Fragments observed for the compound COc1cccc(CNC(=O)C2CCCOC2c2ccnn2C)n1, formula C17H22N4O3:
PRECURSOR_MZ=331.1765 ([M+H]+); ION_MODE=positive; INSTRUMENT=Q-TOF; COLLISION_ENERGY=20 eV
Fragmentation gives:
dominant (over 30%): m/z 165.067 [C8H9N2O2+], 167.119 [C9H15N2O+], 331.177 [C17H23N4O3+]
intermediate (5 to 30%): m/z 122.061 [C7H8NO+], 139.087 [C7H11N2O+], 193.098 [C10H13N2O2+], 313.167 [C17H21N4O2+]
minor (up to 5%): m/z 175.088 [C10H11N2O+], 231.125 [C12H15N4O+], 249.125 [C13H17N2O3+]
